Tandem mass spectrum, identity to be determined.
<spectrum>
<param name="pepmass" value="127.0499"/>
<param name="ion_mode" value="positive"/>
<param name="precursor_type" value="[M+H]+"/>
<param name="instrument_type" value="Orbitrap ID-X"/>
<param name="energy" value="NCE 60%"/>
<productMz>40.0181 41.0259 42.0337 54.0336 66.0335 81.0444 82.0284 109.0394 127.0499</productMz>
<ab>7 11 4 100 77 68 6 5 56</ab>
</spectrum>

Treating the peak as [M+H]+ leaves a neutral of 127.0499 - 1.0073 = 126.0426 Da.
One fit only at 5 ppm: C5H6N2O2 (error -2.4 ppm, ring plus double bond equivalents 4).
The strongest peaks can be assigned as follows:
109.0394 C5H5N2O+, loss of water (H2O)
81.0444 C4H5N2+, loss of formic acid (or H2O + CO) (CH2O2)
66.0335 C4H4N+, loss of CH3NO2
Substructure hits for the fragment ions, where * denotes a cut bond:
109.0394 *C(=O)c1cnc(C)[nH]1
81.0444 *c1cnc(C)[nH]1
Can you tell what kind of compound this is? Azoles
Assigned: 2-Methyl-1H-imidazole-4-carboxylic acid / C5H6N2O2 / Cc1ncc(C(=O)O)[nH]1
